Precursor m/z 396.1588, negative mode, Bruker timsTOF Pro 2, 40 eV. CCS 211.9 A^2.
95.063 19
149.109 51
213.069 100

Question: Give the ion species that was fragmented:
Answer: [M-H]-
Question: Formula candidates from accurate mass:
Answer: C18H27N3O5S (-2.7 ppm), C14H28F4NO5P (+4.9 ppm), C13H25ClFN7O4 (+5.1 ppm), C12H25FN7O5P (+5.5 ppm), C13H27N5O7S (+7.4 ppm); 102 CHNOPSFCl formulas within 10 ppm
Question: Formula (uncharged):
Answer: C18H27N3O5S
Question: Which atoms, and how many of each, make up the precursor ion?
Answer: C18H26N3O5S-
Question: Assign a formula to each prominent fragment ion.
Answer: 213.069 C9H13N2O2S-, 149.109 C9H13N2-, 95.063 C5H7N2-
Question: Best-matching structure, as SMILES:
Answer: CCc1nc(S(=O)(=O)N2CCC(C3CCCO3)C2C(=O)O)cn1CC1CC1
